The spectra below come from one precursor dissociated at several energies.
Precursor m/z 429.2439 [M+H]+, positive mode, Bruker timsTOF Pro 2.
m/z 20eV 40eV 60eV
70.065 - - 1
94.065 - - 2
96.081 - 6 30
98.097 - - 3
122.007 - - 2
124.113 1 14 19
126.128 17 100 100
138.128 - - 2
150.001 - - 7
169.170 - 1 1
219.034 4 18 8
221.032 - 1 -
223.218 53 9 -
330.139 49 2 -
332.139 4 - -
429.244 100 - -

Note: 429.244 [C22H33N6OS+] is the top peak at low CE, replaced by 126.128 [C8H16N+] once the energy is high.
Q: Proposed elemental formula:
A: C22H32N6OS
Q: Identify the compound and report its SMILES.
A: CCN(CCC1CCN(Cc2nnc3n(C)c(=O)c4sccc4n23)CC1)CC1CC1
